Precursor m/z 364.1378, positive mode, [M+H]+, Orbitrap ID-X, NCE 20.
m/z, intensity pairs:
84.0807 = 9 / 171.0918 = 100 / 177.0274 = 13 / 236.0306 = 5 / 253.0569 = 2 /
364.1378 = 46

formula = C17H16F3N5O
smiles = Cn1cc(C(=O)NCCc2ccn(-c3ccccc3)n2)c(C(F)(F)F)n1
